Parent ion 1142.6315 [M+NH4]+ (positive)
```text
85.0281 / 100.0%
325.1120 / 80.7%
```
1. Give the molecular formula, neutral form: C54H92O24
2. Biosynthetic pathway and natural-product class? Terpenoids / Triterpenoids
3. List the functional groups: alcohol; glycoside; steroid-type tetracycle
4. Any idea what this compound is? Mogroside IV
5. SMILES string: CC(CCC(OC1OC(CO)C(O)C(O)C1OC1OC(CO)C(O)C(O)C1O)C(C)(C)O)C1CCC2(C)C3CC=C4C(CCC(OC5OC(COC6OC(CO)C(O)C(O)C6O)C(O)C(O)C5O)C4(C)C)C3(C)C(O)CC12C
6. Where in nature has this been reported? Siraitia grosvenorii, Siraitia siamensis
7. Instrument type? Orbitrap ID-X
8. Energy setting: merged NCE 15/20/60
